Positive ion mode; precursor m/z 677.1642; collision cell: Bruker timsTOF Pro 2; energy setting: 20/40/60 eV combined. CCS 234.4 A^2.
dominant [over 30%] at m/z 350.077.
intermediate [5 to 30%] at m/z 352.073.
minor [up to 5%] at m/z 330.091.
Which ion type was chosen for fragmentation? [2M+Na]+
Molecular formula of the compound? C15H18ClNO5
Report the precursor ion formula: C30H36Cl2N2NaO10+
